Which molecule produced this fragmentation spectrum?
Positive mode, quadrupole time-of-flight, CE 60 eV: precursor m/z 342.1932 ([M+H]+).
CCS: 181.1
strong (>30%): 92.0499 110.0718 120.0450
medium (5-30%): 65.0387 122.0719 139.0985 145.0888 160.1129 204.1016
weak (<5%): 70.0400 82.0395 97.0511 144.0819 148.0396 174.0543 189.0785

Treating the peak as [M+H]+ leaves a neutral of 342.1932 - 1.0073 = 341.1859 Da.
Elemental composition C18H23N5O2 (+2.2 ppm, RDBE 10), picked from 32 formulas within 10 ppm.
Fragment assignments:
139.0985 C6H11N4+, loss of C12H13NO2
122.0719 C6H8N3+, loss of C12H16N2O2
120.0450 C7H6NO+, loss of C11H18N4O
110.0718 C5H8N3+, loss of C13H16N2O2
92.0499 C6H6N+, loss of C12H18N4O2
Identified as N-[(4-cyclopropyl-4H-1,2,4-triazol-3-yl)methyl]-2-(2,2-dimethylpropanamido)benzamide (C18H23N5O2); SMILES: CC(C)(C)C(=O)Nc1ccccc1C(=O)NCc1nncn1C1CC1
